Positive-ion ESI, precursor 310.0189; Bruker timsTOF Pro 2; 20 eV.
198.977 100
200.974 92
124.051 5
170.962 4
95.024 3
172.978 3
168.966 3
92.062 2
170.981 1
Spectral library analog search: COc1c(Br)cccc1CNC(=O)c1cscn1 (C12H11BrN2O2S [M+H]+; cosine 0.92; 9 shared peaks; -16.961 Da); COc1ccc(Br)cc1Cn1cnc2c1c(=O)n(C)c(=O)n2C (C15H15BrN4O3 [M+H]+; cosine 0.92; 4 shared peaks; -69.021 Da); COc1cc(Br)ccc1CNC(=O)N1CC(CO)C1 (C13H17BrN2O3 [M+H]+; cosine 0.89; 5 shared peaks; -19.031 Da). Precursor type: [M+H]+. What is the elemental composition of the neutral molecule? C12H12BrN3O2. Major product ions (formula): 198.977 C8H8BrO+; 124.051 C5H6N3O+; 95.024 C4H3N2O+. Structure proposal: COc1ccc(Br)cc1CNC(=O)c1cc[nH]n1.
